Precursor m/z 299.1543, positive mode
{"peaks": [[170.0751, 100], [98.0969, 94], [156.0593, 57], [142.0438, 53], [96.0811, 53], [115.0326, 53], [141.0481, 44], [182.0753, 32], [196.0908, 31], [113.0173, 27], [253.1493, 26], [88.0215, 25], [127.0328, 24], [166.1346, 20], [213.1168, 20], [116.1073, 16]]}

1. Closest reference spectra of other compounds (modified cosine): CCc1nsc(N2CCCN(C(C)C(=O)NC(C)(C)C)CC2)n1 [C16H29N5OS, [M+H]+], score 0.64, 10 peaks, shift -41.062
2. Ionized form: [M+H]+
3. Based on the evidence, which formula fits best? C13H22N4O2S
4. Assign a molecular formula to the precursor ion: C13H23N4O2S+
5. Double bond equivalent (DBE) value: 5
6. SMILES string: CCc1nsc(N2CCCN(C(CC)C(=O)O)CC2)n1
7. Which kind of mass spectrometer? Bruker timsTOF Pro 2
8. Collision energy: 40 eV
9. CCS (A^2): 161.7
